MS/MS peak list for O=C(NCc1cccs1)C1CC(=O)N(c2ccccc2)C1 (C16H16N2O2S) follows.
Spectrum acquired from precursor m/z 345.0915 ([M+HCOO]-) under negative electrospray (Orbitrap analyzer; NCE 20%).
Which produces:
- dominant, above 30% of base peak: 194.0272
- intermediate, 5-30%: 44.9977 299.0851 [C16H15N2O2S-]
